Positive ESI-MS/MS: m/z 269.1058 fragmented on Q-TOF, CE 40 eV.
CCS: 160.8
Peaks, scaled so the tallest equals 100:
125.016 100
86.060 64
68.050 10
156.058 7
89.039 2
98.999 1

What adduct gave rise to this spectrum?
[M+H]+
Computed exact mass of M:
268.0979
Write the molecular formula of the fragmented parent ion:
C13H18ClN2O2+
Q: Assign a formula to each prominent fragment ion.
125.016 C7H6Cl+, 86.060 C4H8NO+, 68.050 C4H6N+
Suggest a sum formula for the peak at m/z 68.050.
C4H6N+
The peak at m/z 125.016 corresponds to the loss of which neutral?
C6H12N2O2
Write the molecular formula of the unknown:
C13H17ClN2O2
Assigned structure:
CN(Cc1ccccc1Cl)C(=O)C1CC(O)CN1
